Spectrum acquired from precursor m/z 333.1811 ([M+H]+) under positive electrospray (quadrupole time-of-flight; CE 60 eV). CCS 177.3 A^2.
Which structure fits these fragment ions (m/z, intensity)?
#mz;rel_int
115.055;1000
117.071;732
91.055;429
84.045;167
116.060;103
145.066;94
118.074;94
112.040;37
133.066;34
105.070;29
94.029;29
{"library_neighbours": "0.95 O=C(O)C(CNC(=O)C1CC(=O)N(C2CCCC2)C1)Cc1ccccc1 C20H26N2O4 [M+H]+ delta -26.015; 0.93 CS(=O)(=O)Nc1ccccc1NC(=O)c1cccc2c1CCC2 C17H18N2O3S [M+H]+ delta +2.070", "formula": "C18H24N2O4", "diagnostic_ions": "91.055 = benzyl/tropylium", "rdbe": "8", "smiles": "CC(C)N1CC(C(=O)NCC(Cc2ccccc2)C(=O)O)CC1=O"}
